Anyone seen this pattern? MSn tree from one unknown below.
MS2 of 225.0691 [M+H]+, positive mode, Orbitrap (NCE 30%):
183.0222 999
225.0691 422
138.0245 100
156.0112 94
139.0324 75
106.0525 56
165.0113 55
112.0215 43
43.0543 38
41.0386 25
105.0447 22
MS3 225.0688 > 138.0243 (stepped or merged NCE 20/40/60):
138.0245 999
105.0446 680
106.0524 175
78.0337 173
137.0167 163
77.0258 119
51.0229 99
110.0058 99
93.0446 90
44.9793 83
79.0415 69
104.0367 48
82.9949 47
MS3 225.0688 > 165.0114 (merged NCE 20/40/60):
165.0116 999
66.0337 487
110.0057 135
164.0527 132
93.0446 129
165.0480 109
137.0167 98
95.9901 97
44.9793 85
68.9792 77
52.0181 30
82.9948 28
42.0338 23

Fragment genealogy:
C10H13N2O2S+ -(C4H7O2)-> C6H6N2S+
C10H13N2O2S+ -(C3H8O)-> C7H5N2OS+
{"formula": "C10H12N2O2S", "smiles": "CC(C)c1nn(C)c2sc(C(=O)O)cc12", "name": "1-methyl-3-(propan-2-yl)-1H-thieno[2,3-c]pyrazole-5-carboxylic acid"}
